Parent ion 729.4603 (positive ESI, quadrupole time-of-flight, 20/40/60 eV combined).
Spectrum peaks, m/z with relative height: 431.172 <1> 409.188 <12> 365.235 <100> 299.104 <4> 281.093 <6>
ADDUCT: [2M+H]+
FORMULA: C22H28N4O
GROUPS: amide; benzene ring; indole; piperidine; imidazole
SMILES: CCc1cccc2c(C3CCN(C(=O)CCc4cncn4C)CC3)c[nH]c12
NAME: 1-[4-(7-ethyl-1H-indol-3-yl)piperidin-1-yl]-3-(1-methyl-1H-imidazol-5-yl)propan-1-one
